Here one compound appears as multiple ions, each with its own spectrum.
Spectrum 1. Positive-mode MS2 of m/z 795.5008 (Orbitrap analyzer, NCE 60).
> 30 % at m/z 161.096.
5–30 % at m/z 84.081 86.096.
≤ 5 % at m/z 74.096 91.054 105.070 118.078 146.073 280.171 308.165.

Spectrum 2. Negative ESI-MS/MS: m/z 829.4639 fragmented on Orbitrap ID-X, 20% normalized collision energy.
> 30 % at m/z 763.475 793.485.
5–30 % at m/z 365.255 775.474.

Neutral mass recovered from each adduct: 794.4935 from 795.5008 as [M+H]+; 794.4945 from 829.4639 as [M+Cl]-.
Question: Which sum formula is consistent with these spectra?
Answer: C43H66N6O8
Question: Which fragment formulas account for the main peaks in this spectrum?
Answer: from the [M+H]+ precursor, 161.096 C11H13O+; 146.073 C10H10O+; 86.096 C5H12N+; 84.081 C5H10N+
Question: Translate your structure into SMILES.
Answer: CCN(CC)CCCCC(NC(=O)C(CC(C)C)NC(=O)C(C)NC(=O)C(Cc1ccccc1)NC(=O)c1ccc(C(C)(C)C)cc1)C(=O)NC(CO)C(=O)OC
